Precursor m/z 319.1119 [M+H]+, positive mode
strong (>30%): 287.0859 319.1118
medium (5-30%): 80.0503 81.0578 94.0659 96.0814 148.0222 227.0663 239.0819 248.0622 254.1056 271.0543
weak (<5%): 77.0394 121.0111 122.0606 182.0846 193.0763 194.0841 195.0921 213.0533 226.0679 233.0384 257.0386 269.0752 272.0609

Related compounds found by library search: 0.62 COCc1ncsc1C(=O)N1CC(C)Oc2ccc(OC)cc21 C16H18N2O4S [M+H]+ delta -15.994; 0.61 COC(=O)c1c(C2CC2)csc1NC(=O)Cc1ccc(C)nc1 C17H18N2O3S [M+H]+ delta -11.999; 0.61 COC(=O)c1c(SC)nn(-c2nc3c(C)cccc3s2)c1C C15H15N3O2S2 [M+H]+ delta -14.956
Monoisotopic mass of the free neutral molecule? 318.1038
Top-ranked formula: C16H18N2O3S
Which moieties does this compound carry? carboxylic acid; methoxy; thiophene; pyrimidine
Molecular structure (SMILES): c1(COC)csc(C=Cc2ncc(C(=O)O)c(C(C)C)n2)c1
MS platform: Bruker timsTOF Pro 2
Which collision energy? stepped 20/40/60 eV
Collision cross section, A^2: 185.1
